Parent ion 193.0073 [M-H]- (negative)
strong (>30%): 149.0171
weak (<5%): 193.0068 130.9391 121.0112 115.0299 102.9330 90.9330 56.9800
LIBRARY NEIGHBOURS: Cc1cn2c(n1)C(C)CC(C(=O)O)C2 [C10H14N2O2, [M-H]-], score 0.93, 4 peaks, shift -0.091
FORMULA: C8H6N2O2S
NEUTRAL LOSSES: CO2 (carbon dioxide) to 149.0171
RDBE: 7
SMILES: O=C(O)c1ccc(-c2ccn[nH]2)s1
INSTRUMENT: Orbitrap ID-X
COLLISION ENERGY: NCE 20
